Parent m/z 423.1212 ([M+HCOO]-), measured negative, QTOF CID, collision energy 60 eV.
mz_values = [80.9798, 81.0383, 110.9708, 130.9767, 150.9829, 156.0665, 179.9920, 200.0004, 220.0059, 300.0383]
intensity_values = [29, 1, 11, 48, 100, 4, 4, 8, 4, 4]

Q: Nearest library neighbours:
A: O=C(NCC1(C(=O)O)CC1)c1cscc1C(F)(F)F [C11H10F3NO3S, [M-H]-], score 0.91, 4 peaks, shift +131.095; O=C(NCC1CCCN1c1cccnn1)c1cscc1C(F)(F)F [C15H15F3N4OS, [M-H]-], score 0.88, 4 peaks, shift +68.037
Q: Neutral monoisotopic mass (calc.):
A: 378.1225
Q: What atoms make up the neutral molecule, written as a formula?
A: C16H21F3N2O3S
Q: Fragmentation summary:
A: 150.9829 C5H2F3S-, 130.9767 C5HF2S-, 80.9798 C4HS-
Q: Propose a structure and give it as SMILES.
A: CC(C)CC(NC(=O)c1cscc1C(F)(F)F)C(=O)N1CCOCC1
